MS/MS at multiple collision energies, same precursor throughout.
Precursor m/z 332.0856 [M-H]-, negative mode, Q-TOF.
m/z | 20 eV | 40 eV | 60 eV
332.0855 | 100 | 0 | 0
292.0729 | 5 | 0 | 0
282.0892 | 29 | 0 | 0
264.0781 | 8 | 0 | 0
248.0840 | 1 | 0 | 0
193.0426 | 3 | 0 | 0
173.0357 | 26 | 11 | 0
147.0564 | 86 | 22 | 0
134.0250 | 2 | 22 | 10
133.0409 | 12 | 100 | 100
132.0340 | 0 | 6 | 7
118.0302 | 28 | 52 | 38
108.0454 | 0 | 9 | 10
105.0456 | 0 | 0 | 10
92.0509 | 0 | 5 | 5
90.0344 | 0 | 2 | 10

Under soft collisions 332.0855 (C16H12F2N3O3-) leads; under hard collisions 133.0409 (C7H5N2O-) leads.
1. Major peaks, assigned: 282.0892 C15H12N3O3-; 173.0357 C9H5N2O2-; 147.0564 C8H7N2O-; 134.0250 C7H4NO2-; 133.0409 C7H5N2O-; 118.0302 C7H4NO-; 108.0454 C6H6NO-
2. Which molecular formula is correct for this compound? C16H13F2N3O3
3. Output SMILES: Cc1ccn(CC(=O)Nc2ccccc2OC(F)F)c(=O)c1C#N
